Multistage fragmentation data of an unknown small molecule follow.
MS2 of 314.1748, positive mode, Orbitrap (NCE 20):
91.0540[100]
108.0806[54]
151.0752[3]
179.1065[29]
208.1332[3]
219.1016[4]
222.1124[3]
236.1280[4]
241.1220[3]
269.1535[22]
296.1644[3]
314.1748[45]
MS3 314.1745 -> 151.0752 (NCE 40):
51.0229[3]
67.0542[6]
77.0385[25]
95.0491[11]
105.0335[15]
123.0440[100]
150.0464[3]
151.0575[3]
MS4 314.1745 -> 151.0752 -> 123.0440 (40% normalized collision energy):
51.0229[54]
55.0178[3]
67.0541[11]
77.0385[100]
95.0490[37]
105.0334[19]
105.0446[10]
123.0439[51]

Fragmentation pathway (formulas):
C19H24NO3+ -(C10H13NO)-> C9H11O2+ -(C2H4)-> C7H7O2+
Adduct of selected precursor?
[M+H]+
What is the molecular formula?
C19H23NO3
Structure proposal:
CCOc1ccc(CC(=O)NCc2ccccc2)cc1OCC
So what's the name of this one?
N-benzyl-2-(3,4-diethoxyphenyl)acetamide
